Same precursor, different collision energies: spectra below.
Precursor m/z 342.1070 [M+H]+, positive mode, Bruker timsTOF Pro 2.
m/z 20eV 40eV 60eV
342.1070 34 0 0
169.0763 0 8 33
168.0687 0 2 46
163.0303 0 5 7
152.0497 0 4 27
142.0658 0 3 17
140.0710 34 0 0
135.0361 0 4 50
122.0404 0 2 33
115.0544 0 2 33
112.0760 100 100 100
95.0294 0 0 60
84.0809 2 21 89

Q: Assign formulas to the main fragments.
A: 169.0763 C11H9N2+, 168.0687 C11H8N2+, 112.0760 C6H10NO+, 84.0809 C5H10N+
Q: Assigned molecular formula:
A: C15H14F3N3O3
Q: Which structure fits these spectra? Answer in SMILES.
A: CNC(=O)C1(c2nc(-c3ccccc3OC(F)(F)F)no2)CCC1
